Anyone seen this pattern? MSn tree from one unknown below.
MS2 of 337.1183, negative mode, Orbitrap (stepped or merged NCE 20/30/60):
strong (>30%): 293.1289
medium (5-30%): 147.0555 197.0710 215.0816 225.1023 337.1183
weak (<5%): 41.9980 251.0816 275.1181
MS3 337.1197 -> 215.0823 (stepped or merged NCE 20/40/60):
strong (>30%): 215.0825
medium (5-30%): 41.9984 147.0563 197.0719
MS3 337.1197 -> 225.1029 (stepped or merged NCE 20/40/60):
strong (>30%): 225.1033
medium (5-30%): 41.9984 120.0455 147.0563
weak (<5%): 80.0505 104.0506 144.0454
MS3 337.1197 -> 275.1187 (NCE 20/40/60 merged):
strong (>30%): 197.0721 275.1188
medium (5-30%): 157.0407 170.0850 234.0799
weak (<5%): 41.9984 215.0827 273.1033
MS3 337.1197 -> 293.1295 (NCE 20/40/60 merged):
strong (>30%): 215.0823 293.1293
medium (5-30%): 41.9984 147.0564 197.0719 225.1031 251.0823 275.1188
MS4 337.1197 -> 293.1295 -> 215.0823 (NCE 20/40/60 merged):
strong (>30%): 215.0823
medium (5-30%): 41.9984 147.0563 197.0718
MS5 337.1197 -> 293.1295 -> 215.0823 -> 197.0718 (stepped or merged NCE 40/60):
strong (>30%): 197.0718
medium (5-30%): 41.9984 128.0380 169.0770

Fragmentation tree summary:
C19H17N2O4- -(C7H6O2)-> C12H11N2O2-
C19H17N2O4- -(C5H4O3)-> C14H13N2O-
C19H17N2O4- -(CH2O3)-> C18H15N2O-
C19H17N2O4- -(CO2)-> C18H17N2O2- -(C6H6)-> C12H11N2O2- -(H2O)-> C12H9N2O-
1. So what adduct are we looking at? [M-H]-
2. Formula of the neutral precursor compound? C19H18N2O4
3. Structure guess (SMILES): Cc1ccc(NC(=O)c2ccccc2C(=O)O)cc1NC(=O)C1CC1
